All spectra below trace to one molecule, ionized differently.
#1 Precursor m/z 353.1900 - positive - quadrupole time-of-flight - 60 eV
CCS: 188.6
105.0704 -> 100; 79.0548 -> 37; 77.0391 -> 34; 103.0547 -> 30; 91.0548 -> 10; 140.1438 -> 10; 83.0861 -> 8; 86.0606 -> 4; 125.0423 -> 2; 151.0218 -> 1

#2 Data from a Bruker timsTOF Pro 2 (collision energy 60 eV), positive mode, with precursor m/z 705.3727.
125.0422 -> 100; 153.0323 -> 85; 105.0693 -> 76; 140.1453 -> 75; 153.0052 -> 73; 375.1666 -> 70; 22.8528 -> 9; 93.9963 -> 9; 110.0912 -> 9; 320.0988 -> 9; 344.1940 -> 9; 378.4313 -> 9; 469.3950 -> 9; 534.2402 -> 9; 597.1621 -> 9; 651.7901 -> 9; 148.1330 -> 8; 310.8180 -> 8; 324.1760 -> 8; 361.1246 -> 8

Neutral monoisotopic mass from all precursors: 352.1827 from 353.1900 as [M+H]+; 352.1827 from 705.3727 as [2M+H]+.
{"formula": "C18H28N2O3S", "fragments": "from the [M+H]+ precursor, 105.0704 C8H9+; 103.0547 C8H7+; 91.0548 C7H7+; 79.0548 C6H7+; 77.0391 C6H5+", "smiles": "Cc1ccc(C)c(S(=O)(=O)NC(C)(C)C(=O)NCC2CCCC2)c1"}
